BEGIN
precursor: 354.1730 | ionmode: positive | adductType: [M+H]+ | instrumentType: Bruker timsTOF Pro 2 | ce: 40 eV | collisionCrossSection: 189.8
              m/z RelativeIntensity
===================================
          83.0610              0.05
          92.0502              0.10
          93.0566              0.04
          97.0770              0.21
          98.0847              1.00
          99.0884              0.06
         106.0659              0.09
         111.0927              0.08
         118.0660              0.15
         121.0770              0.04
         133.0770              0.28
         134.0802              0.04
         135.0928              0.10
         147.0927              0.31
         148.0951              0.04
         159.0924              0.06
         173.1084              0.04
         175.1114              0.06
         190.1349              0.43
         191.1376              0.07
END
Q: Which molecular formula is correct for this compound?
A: C19H20FN5O
Q: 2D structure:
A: Fc1ccc(-c2noc(CN3CCN(Cc4ccccn4)CC3)n2)cc1
Q: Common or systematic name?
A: 1-{[3-(4-fluorophenyl)-1,2,4-oxadiazol-5-yl]methyl}-4-[(pyridin-2-yl)methyl]piperazine
